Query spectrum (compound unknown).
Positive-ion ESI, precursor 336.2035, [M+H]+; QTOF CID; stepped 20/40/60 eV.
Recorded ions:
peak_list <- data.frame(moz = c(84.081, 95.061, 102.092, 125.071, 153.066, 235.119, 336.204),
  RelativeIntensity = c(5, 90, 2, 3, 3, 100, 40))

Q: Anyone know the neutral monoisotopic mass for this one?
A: 335.1957
Q: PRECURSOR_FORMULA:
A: C16H26N5O3+
Q: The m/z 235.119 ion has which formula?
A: C11H15N4O2+
Q: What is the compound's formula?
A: C16H25N5O3
Q: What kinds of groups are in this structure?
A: lactam; alcohol; urea; piperidine; imidazole
Q: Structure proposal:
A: Cn1ccnc1CN1CCCC(NC(=O)N2CCCC(O)C2)C1=O
